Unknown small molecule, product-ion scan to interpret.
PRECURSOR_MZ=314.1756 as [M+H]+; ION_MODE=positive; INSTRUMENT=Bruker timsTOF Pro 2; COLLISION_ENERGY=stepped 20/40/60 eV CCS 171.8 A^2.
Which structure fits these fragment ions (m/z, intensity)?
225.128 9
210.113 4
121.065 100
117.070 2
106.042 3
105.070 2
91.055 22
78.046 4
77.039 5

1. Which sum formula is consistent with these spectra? C19H23NO3
2. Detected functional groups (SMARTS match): amide; methoxy; benzene ring
3. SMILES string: COc1cccc(COC(C)C(=O)NC(C)c2ccccc2)c1
